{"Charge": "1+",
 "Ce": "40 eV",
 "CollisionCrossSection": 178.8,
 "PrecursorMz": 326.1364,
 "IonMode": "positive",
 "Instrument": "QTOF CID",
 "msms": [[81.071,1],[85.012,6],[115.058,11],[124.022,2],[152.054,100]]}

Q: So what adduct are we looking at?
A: [M+H]+
Q: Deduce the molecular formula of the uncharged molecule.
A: C15H23N3OS2
Q: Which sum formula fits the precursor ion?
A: C15H24N3OS2+
Q: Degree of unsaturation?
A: 6
Q: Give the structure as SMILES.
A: CC(NC(=O)NCC1(C)CCCS1)c1csc(C2CC2)n1
